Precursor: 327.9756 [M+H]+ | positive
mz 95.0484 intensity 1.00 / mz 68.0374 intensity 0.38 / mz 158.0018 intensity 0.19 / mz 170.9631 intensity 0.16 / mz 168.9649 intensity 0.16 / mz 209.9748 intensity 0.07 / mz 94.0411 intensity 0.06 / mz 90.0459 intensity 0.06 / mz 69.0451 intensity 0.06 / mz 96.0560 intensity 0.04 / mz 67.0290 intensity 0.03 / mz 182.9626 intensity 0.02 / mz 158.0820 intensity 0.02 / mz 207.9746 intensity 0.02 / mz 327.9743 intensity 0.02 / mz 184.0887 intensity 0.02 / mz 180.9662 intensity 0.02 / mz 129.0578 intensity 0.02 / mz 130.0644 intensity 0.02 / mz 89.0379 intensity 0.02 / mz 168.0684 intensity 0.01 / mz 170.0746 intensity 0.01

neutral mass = 326.9677
formula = C11H10BrN3O2S
precursor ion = C11H11BrN3O2S+
fragments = 168.9649 C7H6Br+; 158.0018 C4H4N3O2S+; 94.0411 C4H4N3+
smiles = Cc1cc(Br)ccc1S(=O)(=O)Nc1cnccn1
instrument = Bruker timsTOF Pro 2
collision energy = 40 eV
ccs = 167.3
